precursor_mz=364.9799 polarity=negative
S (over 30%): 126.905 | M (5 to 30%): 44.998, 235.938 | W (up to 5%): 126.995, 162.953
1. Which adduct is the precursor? [M+HCOO]-
2. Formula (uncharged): C10H10FIN2O
3. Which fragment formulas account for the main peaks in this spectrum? 235.938 C6H4FIN-, 126.905 I-
4. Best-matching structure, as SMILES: c1(I)ccc(NC(=O)NC2CC2)c(F)c1
5. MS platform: Orbitrap ID-X
6. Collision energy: NCE 60
